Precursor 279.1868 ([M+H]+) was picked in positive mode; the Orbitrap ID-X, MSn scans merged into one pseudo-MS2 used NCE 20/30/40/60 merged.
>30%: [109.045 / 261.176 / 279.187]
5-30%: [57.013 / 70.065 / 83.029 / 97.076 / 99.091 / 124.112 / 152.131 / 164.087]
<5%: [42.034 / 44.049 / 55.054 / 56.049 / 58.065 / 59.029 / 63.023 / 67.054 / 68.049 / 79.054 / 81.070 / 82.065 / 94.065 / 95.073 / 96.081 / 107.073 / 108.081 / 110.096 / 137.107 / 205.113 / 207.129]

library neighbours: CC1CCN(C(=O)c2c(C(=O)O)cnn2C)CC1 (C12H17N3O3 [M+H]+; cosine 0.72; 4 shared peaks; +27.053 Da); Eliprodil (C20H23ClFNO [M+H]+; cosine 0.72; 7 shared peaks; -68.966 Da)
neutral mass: 278.1794
formula: C16H23FN2O
smiles: N1(CC(O)C2CC2)CCN(Cc2ccccc2F)CC1
